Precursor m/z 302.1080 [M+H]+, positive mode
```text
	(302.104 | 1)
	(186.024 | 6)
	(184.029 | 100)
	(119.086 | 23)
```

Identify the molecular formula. C14H15N5OS
Parent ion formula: C14H16N5OS+
Major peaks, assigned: 184.029 C5H6N5OS+, 119.086 C9H11+
Any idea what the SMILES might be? n1nc(SC(C)c2cccc(C)c2)n2nc(C)c(O)nc12
Instrument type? Bruker timsTOF Pro 2
Energy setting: 20 eV
Collision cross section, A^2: 167.0
